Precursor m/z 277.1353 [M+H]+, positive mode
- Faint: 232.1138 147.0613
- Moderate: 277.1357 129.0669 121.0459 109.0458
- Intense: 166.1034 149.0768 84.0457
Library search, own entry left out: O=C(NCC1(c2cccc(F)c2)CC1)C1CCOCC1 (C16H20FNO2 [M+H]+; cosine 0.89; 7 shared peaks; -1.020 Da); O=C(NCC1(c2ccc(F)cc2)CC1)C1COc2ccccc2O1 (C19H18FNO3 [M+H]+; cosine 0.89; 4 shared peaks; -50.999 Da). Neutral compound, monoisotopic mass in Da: 276.1274. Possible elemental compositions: C16H21O2P (+0.4 ppm), C15H17FN2O2 (+2.2 ppm), C14H22ClFO2 (-4.4 ppm), C10H17F5N2O (+7.0 ppm); 19 CHNOPSFCl formulas within 10 ppm. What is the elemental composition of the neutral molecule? C15H17FN2O2. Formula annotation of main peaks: 166.1034 C10H13FN+; 149.0768 C10H10F+; 129.0669 C5H9N2O2+; 121.0459 C8H6F+; 84.0457 C4H6NO+. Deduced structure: O=C1CCC(C(=O)NCC2(c3ccc(F)cc3)CC2)N1. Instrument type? Bruker timsTOF Pro 2. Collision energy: 20 eV. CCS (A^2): 161.6.
